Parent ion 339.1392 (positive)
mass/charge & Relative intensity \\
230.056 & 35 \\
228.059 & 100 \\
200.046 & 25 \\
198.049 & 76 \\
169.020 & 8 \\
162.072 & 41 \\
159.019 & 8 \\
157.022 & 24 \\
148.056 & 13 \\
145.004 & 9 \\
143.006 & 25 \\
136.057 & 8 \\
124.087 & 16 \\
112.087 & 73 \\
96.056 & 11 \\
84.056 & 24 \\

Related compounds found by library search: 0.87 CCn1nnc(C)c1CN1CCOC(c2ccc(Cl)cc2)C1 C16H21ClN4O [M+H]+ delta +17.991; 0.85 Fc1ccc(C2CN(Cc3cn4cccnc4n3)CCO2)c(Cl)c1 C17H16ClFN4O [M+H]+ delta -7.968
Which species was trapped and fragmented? [M+H]+
Formula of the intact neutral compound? C16H20ClFN4O
Elucidated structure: CCn1nnc(C)c1CN1CCOC(c2ccc(F)cc2Cl)C1
Instrument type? Bruker timsTOF Pro 2
Which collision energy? 40 eV
Collision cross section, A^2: 178.3
